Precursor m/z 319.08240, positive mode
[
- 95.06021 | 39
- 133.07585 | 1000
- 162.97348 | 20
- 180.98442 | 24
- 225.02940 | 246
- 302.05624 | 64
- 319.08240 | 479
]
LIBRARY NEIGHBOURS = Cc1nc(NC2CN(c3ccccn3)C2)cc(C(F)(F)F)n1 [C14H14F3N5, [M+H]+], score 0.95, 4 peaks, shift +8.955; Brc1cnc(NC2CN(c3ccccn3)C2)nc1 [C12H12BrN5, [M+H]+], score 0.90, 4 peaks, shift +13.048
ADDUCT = [M+H]+
FORMULA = C15H12F2N4S
FRAGMENTS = 302.05624 C15H10F2N3S+; 225.02940 C10H7F2N2S+; 133.07585 C8H9N2+; 95.06021 C5H7N2+
SMILES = Fc1cc(F)c2nc(NC3CN(c4ccccn4)C3)sc2c1
NAME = 4,6-difluoro-N-[1-(pyridin-2-yl)azetidin-3-yl]-1,3-benzothiazol-2-amine
INSTRUMENT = Orbitrap ID-X
COLLISION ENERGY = NCE 20
